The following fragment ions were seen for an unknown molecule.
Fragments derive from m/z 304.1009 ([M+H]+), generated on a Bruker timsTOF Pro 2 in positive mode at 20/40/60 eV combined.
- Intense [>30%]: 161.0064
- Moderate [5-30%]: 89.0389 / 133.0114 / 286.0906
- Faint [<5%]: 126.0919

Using [M+H]+, the arithmetic 304.1009 - 1.0073 gives 303.0936 Da for M.
A 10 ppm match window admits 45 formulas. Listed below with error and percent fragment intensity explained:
C16H17NO3S +2.3 ppm, 100%
C10H18N5O2PS +5.7 ppm, 100%
C9H14FN7O2S +7.4 ppm, 100%
Tie-break: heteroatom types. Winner C16H17NO3S (+2.3 ppm, RDBE 9); runner-up C10H18N5O2PS needs more element kinds.
Going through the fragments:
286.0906 C16H16NO2S+, loss of water (H2O)
161.0064 C9H5OS+, loss of C7H13NO2
133.0114 C8H5S+, loss of C8H13NO3
126.0919 C7H12NO+, loss of C9H6O2S
Confirmed: c12ccccc1cc(C(=O)N(CC(C)C(=O)O)C1CC1)s2 (C16H17NO3S).
